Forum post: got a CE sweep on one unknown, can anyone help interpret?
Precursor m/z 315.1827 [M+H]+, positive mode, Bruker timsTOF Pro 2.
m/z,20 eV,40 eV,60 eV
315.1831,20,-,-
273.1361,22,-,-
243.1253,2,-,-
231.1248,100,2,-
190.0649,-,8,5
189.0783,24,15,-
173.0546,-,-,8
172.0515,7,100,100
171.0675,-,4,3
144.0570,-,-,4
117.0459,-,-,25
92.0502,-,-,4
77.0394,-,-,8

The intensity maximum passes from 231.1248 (C12H15N4O+) at low energy to 172.0515 (C9H6N3O+) at high energy.
Which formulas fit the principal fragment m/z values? 273.1361 C14H17N4O2+; 231.1248 C12H15N4O+; 189.0783 C9H9N4O+; 172.0515 C9H6N3O+
Give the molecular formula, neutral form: C17H22N4O2
Give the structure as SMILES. CC(C)N(C(=O)c1ncn(-c2ccccc2)n1)C1CCOCC1
Known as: N-(oxan-4-yl)-1-phenyl-N-(propan-2-yl)-1H-1,2,4-triazole-3-carboxamide
